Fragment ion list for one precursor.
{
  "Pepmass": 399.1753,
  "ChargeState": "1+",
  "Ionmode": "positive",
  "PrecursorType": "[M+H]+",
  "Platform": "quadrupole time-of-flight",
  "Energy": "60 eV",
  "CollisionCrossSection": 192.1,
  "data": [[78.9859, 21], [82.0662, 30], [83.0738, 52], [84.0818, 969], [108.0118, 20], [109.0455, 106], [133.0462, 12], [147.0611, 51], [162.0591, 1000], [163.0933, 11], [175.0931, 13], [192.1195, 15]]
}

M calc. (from [M+H]+): 399.1753 - 1.0073 = 398.1680 Da
Taking C19H27FN2O4S from the 117 candidates at 10 ppm (+1.2 ppm error, RDBE 7).
So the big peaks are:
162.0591 C6H12NO2S+, loss of C13H16FNO2
147.0611 C10H8F+, loss of C9H20N2O4S
109.0455 C7H6F+, loss of C12H22N2O4S; fluorobenzyl
84.0818 C5H10N+, loss of C14H18FNO4S; tetrahydropyridinium (piperidine type)
83.0738 C5H9N+, loss of C14H19FNO4S
82.0662 C5H8N+, loss of C14H20FNO4S
Structural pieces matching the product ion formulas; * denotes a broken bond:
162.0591 *C1CCCCN1S(C)(=O)=O
109.0455 *Cc1ccc(F)cc1
84.0818 *C1CCCCN1*
83.0738 *C1CCCCN1*
ID: O=S(C)(=O)N1CCCCC1C(=O)N1CCC(O)(Cc2ccc(F)cc2)CC1  FORMULA: C19H27FN2O4S
